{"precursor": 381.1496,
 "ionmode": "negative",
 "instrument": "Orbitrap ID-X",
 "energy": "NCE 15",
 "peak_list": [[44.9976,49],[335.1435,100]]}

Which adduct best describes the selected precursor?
[M+HCOO]-
Mass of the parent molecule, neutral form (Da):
336.1508
Ion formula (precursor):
C18H25N2O5S-
Fragmentation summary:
335.1435 C17H23N2O3S-
Looking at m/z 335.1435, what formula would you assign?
C17H23N2O3S-
Neutral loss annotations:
CH2O2 (formic acid from the adduct) to 335.1435
Determine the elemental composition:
C17H24N2O3S
How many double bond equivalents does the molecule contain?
7
What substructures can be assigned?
amide, aniline nitrogen, sulfonamide, benzene ring
What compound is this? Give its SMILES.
CCS(=O)(=O)N1CCCc2ccc(NC(=O)C3CCCC3)cc21
